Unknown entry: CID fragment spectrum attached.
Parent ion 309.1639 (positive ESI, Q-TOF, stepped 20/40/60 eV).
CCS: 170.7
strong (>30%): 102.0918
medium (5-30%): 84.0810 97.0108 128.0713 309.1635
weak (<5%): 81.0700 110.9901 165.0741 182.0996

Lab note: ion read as [M+H]+, so M = 309.1639 - 1.0073 = 308.1566 Da.
We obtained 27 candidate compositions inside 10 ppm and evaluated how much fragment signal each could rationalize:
C13H25FN2O3S -1.2 ppm, 96%
C16H24N2O2S +2.5 ppm, 99%
C13H22F2N2O4 +6.0 ppm, 86%
C9H21FN8OS +7.5 ppm, 94%
C13H20N6O3 -9.9 ppm, 88%
Formula C16H24N2O2S matches the most product ion signal (+2.5 ppm, 6 rings plus double bonds).
Can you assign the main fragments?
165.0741 C10H13S+, loss of C6H12N2O2
128.0713 C6H10NO2+, loss of C10H15NS
102.0918 C5H12NO+, loss of C11H13NOS
97.0108 C5H5S+, loss of C11H20N2O2
84.0810 C5H10N+, loss of C11H15NO2S
Fragment-to-structure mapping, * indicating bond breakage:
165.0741 *CC1(c2cccs2)CCCC1
128.0713 *C(=O)N(CCO)C1CC1
102.0918 *N(CCO)C1CC1
84.0810 *CCN(*)C1CC1
With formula C16H24N2O2S, the structure that explains the spectrum is O=C(NCC1(c2cccs2)CCCC1)N(CCO)C1CC1.
